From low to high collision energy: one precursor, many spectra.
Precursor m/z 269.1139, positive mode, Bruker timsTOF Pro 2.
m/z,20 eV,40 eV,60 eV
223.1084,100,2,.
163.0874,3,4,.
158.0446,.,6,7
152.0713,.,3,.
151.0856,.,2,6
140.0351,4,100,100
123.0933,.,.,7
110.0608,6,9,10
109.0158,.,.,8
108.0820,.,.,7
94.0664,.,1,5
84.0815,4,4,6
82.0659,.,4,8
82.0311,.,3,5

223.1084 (C11H15N2O3+) rules the low-energy spectrum, and 140.0351 (C6H6NO3+) rules the high-energy one.
What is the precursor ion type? [M+H]+. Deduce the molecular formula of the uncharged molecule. C12H16N2O5. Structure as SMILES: COCc1cc(C(=O)N2CCCCC2C(=O)O)no1. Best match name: 1-[5-(methoxymethyl)-1,2-oxazole-3-carbonyl]piperidine-2-carboxylic acid.
